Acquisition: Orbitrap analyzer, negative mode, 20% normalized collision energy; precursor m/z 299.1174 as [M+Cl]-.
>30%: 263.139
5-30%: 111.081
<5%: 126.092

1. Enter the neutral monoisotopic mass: 264.1474
2. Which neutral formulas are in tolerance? C11H21FN2O4 (-2.0 ppm), C14H20N2O3 (+2.3 ppm), C12H22F2N2S (+3.1 ppm), C12H25O4P (-4.0 ppm), C13H25ClO3 (-4.6 ppm); 6 CHNOPSFCl formulas within 5 ppm
3. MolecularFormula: C14H20N2O3
4. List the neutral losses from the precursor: ClH (hydrogen chloride) to 263.139
5. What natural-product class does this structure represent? Amino acids and Peptides / Small peptides
6. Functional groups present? amide; benzene ring
7. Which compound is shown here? Vorinostat
8. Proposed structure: C(CCCCCC(=O)NO)C(=O)Nc1ccccc1
9. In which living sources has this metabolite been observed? Humicola fuscoatra
